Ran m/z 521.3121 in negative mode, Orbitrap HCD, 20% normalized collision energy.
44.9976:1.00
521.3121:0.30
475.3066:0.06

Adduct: [M+HCOO]-
Candidate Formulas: C28H44O6 (+0.2 ppm), C22H45FN6S2 (+1.6 ppm), C25H45FO7 (-2.2 ppm); 34 CHNOPSFCl formulas within 5 ppm
Formula: C28H44O6
Fragments: 475.3066 C28H43O6-
Class: Steroids and steroid derivatives / Bile acids, alcohols and derivatives
Groups: ketone; alcohol; steroid-type tetracycle
Smiles: C=C(CC(O)C(C)(O)C1CCC2(O)C3=CC(=O)C4CC(O)C(O)CC4(C)C3CCC12C)C(C)C
Name: Ergosta-7,24(28)-dien-6-one, 2,3,14,20,22-pentahydroxy-, (2beta,3beta,5beta,22R)-
